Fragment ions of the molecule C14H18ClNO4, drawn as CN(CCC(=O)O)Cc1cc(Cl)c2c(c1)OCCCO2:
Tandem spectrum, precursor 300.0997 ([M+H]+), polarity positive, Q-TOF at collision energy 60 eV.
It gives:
# ProductMz,Relative intensity
74.0158,8
75.0237,22
77.0393,30
105.0705,5
111.0005,47
113.0160,16
115.0547,7
116.0627,4
121.0289,4
138.9955,33
141.0117,4
157.0063,54
169.0063,100
